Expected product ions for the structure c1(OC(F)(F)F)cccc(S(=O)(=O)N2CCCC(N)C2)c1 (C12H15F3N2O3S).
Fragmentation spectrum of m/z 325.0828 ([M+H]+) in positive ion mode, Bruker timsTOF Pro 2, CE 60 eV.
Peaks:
strong (>30%): 95.029
medium (5-30%): 75.023 161.022 74.015 189.028
weak (<5%): 92.026 123.036 82.066
CCS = 171.3
